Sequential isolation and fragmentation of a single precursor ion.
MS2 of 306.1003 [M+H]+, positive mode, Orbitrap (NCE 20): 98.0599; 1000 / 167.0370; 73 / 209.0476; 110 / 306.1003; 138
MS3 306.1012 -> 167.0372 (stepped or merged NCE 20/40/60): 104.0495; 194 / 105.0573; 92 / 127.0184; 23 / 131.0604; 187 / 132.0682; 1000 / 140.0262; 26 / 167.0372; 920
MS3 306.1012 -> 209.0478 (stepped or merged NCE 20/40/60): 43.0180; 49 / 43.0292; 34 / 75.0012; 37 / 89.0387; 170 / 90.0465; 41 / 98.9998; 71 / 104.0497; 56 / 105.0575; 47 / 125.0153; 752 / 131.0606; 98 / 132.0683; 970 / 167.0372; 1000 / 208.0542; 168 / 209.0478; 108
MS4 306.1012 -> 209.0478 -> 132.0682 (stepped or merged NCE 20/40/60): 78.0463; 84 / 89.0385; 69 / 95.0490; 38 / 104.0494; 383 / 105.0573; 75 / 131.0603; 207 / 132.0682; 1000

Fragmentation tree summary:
C15H17ClN3O2+ -(C7H9NO2)-> C8H8ClN2+
C15H17ClN3O2+ -(C5H7NO)-> C10H10ClN2O+ -(C2H2ClO)-> C8H8N2+
1. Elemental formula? C15H16ClN3O2
2. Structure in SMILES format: O=C1CCCC(Cc2nc(Cc3cccc(Cl)c3)no2)N1
